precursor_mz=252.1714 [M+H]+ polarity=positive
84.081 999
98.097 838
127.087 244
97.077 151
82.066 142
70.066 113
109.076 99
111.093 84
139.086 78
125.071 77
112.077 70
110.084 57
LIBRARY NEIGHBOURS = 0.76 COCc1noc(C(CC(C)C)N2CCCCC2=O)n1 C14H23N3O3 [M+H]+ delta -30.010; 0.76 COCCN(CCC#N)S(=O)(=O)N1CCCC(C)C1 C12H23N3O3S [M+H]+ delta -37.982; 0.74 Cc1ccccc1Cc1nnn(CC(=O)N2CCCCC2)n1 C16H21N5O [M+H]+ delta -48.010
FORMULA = C13H21N3O2
FRAGMENTS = 127.087 C6H11N2O+; 111.093 C6H11N2+; 109.076 C6H9N2+; 98.097 C6H12N+; 97.077 C5H9N2+; 84.081 C5H10N+; 82.066 C5H8N+; 70.066 C4H8N+
RDBE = 5
SMILES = Cc1nn(C)c(C)c1OCC(=O)N1CCCCC1
NAME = 1-(piperidin-1-yl)-2-[(1,3,5-trimethyl-1H-pyrazol-4-yl)oxy]ethan-1-one
INSTRUMENT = Bruker timsTOF Pro 2
COLLISION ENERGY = 60 eV
CCS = 160.4
